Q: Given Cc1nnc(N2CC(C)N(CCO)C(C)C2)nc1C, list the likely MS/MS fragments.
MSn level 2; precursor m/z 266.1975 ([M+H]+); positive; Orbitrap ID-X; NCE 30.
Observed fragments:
+++ [30-100%] at m/z 165.1134, 205.1448.
++ [5-30%] at m/z 102.0913, 266.1976.
+ [0-5%] at m/z 84.0807.
